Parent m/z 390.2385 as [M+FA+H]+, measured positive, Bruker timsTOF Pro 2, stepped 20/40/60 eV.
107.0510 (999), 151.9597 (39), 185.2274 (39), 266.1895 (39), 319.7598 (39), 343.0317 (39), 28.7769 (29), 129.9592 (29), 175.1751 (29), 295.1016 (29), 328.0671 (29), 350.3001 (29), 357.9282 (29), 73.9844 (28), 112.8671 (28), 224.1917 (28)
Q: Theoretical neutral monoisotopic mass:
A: 343.2260
Q: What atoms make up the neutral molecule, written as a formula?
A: C20H29N3O2
Q: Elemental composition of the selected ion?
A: C21H32N3O4+
Q: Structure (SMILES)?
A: O=C1NCCN1C1CCCN(Cc2ccccc2OC2CCCC2)C1
